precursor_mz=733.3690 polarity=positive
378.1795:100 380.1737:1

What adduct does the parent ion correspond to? [2M+Na]+. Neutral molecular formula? C20H25N3O3. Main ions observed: 378.1795 C20H25N3NaO3+. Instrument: Bruker timsTOF Pro 2. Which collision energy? 60 eV. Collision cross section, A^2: 258.6.
